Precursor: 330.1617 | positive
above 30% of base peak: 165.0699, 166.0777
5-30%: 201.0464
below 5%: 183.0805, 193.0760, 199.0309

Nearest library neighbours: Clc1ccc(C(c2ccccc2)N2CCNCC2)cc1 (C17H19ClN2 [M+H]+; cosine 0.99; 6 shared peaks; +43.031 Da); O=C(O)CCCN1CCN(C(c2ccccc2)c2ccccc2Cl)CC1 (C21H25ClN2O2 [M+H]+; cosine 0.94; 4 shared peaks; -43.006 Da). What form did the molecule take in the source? [M+H]+. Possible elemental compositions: C20H24ClNO (-0.7 ppm), C12H26Cl2FN5 (-1.5 ppm), C8H21F2N9OS (-4.1 ppm); 21 CHNOPSFCl formulas within 5 ppm. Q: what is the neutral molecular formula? C20H24ClNO. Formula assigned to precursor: C20H25ClNO+. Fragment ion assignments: 201.0464 C13H10Cl+, 166.0777 C13H10+, 165.0699 C13H9+. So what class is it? Diphenylmethanes. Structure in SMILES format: Clc1ccc(C(OCCN2CCCCC2)c2ccccc2)cc1. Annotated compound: cloperastine. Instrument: Orbitrap ID-X. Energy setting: NCE 60%.
